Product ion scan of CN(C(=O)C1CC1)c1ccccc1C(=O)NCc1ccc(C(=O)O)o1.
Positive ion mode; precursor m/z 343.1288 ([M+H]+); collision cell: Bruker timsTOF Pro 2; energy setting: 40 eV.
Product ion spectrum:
Strong, over 30% | 134.060 [C8H8NO+],146.097 [C10H12N+],174.092 [C11H12NO+],202.087 [C12H12NO2+]
Medium, 5 to 30% | 69.035 [C4H5O+],106.066 [C7H8N+],160.075 [C10H10NO+],173.085 [C11H11NO+]
Weak, up to 5% | 79.055 [C6H7+],82.066 [C5H8N+],120.045 [C7H6NO+],125.025 [C6H5O3+],127.052,131.074 [C9H9N+],132.076,169.053 [C11H7NO+]
CCS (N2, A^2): 171.3
